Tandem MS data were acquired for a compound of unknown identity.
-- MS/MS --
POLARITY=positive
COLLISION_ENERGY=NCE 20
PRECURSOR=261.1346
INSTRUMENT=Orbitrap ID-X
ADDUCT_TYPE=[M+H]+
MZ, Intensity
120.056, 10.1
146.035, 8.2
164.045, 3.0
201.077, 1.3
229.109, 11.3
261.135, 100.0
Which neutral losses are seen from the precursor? CH4O (methanol) to 229.109. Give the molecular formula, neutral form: C13H16N4O2. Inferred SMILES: COC1(CNC(=O)c2cnc3cccnn23)CCC1.
